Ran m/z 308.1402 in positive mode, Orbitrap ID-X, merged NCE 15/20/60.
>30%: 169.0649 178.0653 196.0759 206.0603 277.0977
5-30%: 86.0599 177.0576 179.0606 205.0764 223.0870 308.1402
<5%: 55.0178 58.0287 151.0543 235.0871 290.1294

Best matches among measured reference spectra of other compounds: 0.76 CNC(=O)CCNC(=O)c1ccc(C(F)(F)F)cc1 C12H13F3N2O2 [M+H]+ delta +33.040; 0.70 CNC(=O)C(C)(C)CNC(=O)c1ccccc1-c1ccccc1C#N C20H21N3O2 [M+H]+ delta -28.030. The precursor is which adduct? [M+H]+. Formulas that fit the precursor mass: C16H22NO3P (-2.6 ppm), C18H17N3O2 (+2.8 ppm), C8H18FN9OS (-3.2 ppm); 19 CHNOPSFCl formulas within 5 ppm. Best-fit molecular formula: C18H17N3O2. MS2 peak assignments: 277.0977 C17H13N2O2+, 206.0603 C14H8NO+, 196.0759 C13H10NO+, 178.0653 C13H8N+, 86.0599 C4H8NO+. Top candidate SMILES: c1ccc(C(=O)NCCC(=O)NC)c(-c2ccccc2C#N)c1.
